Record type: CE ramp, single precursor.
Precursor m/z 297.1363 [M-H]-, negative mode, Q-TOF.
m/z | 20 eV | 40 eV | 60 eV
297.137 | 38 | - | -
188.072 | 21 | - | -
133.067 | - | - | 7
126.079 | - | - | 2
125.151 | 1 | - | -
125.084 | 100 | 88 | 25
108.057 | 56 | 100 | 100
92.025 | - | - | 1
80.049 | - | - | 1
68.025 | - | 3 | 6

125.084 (C5H9N4-) is most intense at low collision energy but is overtaken by 108.057 (C5H6N3-) at high collision energy.
formula	C16H18N4O2
smiles	c1(CC(=O)NC(C)(C)c2nnc[nH]2)coc2ccc(C)cc12
